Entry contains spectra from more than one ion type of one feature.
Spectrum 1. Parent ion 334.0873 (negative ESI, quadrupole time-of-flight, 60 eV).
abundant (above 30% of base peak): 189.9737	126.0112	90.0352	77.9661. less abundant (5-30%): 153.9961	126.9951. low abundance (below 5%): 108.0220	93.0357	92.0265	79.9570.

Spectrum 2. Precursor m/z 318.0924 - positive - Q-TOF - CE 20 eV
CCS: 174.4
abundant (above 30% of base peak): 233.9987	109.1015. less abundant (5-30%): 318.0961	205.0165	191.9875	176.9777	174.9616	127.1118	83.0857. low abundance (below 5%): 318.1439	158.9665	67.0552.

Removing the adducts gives 335.0946 from 334.0873 as [M-H]-, 335.0957 from 318.0924 as [M+H-H2O]+.
1. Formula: C14H22ClNO4S
2. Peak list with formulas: from the [M-H]- precursor, 189.9737 C6H5ClNO2S-; 153.9961 C6H4NO2S-; 77.9661 NO2S-
3. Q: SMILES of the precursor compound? c1(Cl)ccccc1S(=O)(=O)NC(CO)CC(O)C(C)(C)C
4. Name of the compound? 2-chloro-N-(1,4-dihydroxy-5,5-dimethylhexan-2-yl)benzene-1-sulfonamide
